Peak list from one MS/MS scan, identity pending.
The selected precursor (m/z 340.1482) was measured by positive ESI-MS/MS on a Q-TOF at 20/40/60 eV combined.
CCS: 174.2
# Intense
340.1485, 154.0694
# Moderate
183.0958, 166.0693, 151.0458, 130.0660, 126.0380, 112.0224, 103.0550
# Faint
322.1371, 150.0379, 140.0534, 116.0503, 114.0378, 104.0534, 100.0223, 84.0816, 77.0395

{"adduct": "[M+H]+", "neutral_mass": "339.1405", "precursor_ion": "C19H22N3OS+", "fragments": "183.0958 C9H15N2S+, 166.0693 C9H12NS+, 154.0694 C8H12NS+", "formula": "C19H21N3OS", "rdbe": "11", "groups": "amide, nitrile, benzene ring, piperidine, thiazole", "smiles": "Cc1csc(C2CCCN(C(=O)CCc3ccc(C#N)cc3)C2)n1"}
